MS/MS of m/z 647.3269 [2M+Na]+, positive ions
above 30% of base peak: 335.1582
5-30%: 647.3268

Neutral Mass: 312.1685
Formula: C15H24N2O5
Fragments: 335.1582 C15H24N2NaO5+
Rdbe: 5
Instrument: Bruker timsTOF Pro 2
Collision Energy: 20 eV
Ccs: 247.0
